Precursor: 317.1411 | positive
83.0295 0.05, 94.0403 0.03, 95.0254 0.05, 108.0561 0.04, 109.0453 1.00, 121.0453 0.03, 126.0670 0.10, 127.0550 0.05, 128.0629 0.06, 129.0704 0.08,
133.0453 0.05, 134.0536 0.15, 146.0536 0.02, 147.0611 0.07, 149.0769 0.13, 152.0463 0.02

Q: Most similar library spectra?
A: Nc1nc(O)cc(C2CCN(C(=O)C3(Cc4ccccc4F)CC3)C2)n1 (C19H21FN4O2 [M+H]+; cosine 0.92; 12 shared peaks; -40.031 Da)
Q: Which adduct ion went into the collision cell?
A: [M+H]+
Q: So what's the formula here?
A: C16H17FN4O2
Q: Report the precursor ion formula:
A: C16H18FN4O2+
Q: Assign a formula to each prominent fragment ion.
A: 149.0769 C10H10F+, 147.0611 C10H8F+, 134.0536 C9H7F+, 129.0704 C10H9+, 109.0453 C7H6F+
Q: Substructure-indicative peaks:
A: 109.0453 = fluorobenzyl
Q: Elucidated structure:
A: COc1nccc(NC(=O)N2CCCC2c2ccc(F)cc2)n1
Q: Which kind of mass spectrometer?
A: Bruker timsTOF Pro 2
Q: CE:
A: 60 eV
Q: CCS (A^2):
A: 170.5
